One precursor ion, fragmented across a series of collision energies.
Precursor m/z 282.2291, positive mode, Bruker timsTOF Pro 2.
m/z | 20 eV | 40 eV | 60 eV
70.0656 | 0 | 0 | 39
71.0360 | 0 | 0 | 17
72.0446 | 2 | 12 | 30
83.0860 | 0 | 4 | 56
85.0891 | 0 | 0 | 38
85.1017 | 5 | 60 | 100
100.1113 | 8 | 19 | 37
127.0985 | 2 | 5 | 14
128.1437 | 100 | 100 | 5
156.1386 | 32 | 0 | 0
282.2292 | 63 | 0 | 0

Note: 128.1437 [C8H18N+] is the top peak at low CE, replaced by 85.1017 [C6H13+] once the energy is high.
{"adduct": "[M+H]+", "fragments": "156.1386 C9H18NO+; 128.1437 C8H18N+; 127.0985 C5H11N4+; 100.1113 C6H14N+; 85.1017 C6H13+; 85.0891 C5H11N+; 83.0860 C6H11+; 72.0446 C3H6NO+", "formula": "C14H27N5O", "smiles": "CC(NC(=O)C(C)n1nnnc1C(C)(C)C)C(C)(C)C"}
